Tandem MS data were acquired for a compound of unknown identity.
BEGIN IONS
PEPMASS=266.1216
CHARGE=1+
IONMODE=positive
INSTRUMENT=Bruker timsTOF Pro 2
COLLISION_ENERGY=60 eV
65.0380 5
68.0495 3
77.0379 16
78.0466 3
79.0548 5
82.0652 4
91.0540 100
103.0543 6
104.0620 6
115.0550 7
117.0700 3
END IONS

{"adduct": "[M+H-H2O]+", "formula": "C14H21NO3S", "smiles": "CCCc1ccc(S(=O)(=O)N2CCC(O)CC2)cc1"}
